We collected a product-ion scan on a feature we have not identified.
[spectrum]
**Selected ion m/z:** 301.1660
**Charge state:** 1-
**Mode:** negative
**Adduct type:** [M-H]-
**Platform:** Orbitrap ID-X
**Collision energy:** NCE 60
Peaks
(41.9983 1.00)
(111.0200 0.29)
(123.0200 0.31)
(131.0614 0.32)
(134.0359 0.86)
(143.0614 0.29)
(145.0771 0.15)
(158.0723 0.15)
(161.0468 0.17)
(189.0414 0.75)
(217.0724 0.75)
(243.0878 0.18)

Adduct [M-H]- -> M = 301.1660 + 1.0073 = 302.1733 Da
Note: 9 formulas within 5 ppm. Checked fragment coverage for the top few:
C16H30OS2 -1.8 ppm, 32%
C9H19FN10O +1.8 ppm, 44%
C16H22N4O2 -3.3 ppm, 97%
m/z 123.0200 unexplained by C9H19FN10O; explained by C16H22N4O2 as C5H3N2O2-.
Going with C16H22N4O2 here - most fragments fit it, -3.3 ppm off, RDBE 8.
Subformula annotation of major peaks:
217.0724 C10H9N4O2-, loss of C6H12
189.0414 C8H5N4O2-, loss of C8H16
134.0359 C6H4N3O-, loss of C10H17NO
131.0614 C8H7N2-, loss of C8H14N2O2
41.9983 CNO-, loss of C15H21N3O; cyanate
Explained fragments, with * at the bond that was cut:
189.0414 *c1[nH]cnc1C=C1NC(=O)C(*)NC1=O
Can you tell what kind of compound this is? Organic acids and derivatives > Carboxylic acids and derivatives > Amino acids, peptides, and analogues
Structure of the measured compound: Aurantiamine, C16H22N4O2, C=CC(C)(C)c1[nH]cnc1C=C1NC(=O)C(C(C)C)NC1=O.
